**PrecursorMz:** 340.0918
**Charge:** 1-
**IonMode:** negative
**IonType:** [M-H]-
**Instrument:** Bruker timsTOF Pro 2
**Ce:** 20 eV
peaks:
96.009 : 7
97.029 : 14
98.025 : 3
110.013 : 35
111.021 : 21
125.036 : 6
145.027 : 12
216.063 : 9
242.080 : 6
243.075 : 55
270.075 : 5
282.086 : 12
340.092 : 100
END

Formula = C15H14F3N3O3
Smiles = CC(NC(=O)Cn1[nH]c(=O)ccc1=O)c1ccc(C(F)(F)F)cc1
